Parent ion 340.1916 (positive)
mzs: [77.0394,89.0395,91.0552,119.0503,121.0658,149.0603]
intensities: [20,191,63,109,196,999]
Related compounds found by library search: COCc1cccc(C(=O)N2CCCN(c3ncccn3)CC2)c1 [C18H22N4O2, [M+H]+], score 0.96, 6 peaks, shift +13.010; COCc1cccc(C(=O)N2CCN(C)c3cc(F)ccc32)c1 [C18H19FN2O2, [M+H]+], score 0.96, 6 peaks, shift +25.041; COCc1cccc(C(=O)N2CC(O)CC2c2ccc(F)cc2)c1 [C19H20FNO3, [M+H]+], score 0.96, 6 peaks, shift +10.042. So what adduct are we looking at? [M+H]+. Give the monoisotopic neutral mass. 339.1834. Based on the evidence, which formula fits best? C21H25NO3. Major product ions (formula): 149.0603 C9H9O2+, 121.0658 C8H9O+, 119.0503 C8H7O+, 91.0552 C7H7+, 89.0395 C7H5+. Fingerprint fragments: 91.0552 = benzyl/tropylium. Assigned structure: COCc1cccc(C(=O)N2CCC(c3ccccc3)C(CO)C2)c1. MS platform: Bruker timsTOF Pro 2. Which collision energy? 40 eV. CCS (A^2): 184.9.
